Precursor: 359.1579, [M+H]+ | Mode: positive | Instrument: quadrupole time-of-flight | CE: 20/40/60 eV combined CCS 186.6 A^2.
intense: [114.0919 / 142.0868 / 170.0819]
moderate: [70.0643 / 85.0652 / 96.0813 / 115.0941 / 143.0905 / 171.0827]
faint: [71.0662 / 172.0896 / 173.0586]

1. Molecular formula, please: C17H21F3N2O3
2. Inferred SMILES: Cc1cc(C(F)(F)F)ccc1CNC(=O)CN1CCCCC(O)C1=O
